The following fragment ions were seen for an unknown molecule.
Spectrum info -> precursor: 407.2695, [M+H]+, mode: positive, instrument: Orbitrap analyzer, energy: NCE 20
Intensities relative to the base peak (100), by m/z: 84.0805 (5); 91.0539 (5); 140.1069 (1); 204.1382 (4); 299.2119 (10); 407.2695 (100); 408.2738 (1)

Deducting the [M+H]+ adduct from the precursor gives 407.2695 - 1.0073 = 406.2622 Da.
With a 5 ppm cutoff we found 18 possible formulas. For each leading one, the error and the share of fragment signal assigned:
C26H34N2O2 +0.5 ppm, 95%
C23H35FN2O3 -2.3 ppm, 95%
C21H35ClN6 +2.6 ppm, 90%
C19H31FN8O +4.3 ppm, 95%
Tied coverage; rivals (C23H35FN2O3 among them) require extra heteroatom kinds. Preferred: C26H34N2O2, +0.5 ppm, RDBE 11.
Fragment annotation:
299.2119 C19H27N2O+, loss of C7H8O
204.1382 C13H18NO+, loss of C13H17NO
91.0539 C7H7+, loss of C19H28N2O2; benzyl/tropylium
84.0805 C5H10N+, loss of C21H25NO2; tetrahydropyridinium (piperidine type)
We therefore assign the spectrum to Cc1cccc(CC(=O)N2CCC(N3CCCC3COCc3ccccc3)CC2)c1, a compound of formula C26H34N2O2.
